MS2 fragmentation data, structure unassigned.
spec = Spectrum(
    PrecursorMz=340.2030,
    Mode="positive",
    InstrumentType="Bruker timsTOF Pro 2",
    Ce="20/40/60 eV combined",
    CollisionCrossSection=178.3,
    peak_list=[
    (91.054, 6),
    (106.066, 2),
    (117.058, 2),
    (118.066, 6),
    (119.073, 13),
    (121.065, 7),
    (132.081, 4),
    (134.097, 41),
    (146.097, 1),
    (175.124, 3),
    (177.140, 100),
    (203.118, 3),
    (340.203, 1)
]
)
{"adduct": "[M+H]+", "formula": "C20H25N3O2", "groups": "methoxy, aniline nitrogen, urea, benzene ring, piperazine", "smiles": "COc1cccc(CNC(=O)N2CCN(c3ccccc3C)CC2)c1"}
